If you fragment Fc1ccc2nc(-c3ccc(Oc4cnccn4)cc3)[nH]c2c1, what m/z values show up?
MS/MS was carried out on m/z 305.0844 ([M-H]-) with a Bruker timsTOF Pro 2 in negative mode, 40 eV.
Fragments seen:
m/z: 198.060,210.060,226.055,236.064,249.072,250.078,277.090,305.084
INTENSITY: 22,4,100,24,4,11,29,18
